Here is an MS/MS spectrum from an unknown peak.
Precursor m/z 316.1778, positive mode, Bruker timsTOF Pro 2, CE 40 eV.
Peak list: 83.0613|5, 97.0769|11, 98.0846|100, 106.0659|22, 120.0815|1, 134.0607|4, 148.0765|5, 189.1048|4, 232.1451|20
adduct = [M+H]+
formula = C16H21N5O2
smiles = CCc1cccnc1C(=O)N1CCN(C)C(c2nc(C)no2)C1
